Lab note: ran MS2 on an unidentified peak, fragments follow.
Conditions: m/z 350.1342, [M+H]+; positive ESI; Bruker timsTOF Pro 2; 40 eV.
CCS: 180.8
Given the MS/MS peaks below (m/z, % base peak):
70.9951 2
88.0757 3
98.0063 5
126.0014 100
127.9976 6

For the [M+H]+ case the neutral comes to 350.1342 - 1.0073 = 349.1269 Da.
formula_candidates=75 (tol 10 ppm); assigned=C17H20FN3O2S; error=+2.6 ppm; rdbe=9
Product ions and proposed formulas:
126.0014 C5H4NOS+, loss of C12H17FN2O
98.0063 C4H4NS+, loss of C13H17FN2O2
The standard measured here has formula C17H20FN3O2S and structure Cc1ncsc1C(=O)NCC(c1ccc(F)cc1)N1CCOCC1.
